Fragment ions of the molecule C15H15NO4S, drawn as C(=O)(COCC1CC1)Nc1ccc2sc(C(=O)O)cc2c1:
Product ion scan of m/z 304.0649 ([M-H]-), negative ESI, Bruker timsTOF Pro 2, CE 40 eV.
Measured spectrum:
TALL, >30%	147.0145 148.0223 260.0755
MEDIUM, 5-30%	174.0048 176.0179
CCS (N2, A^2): 266.1
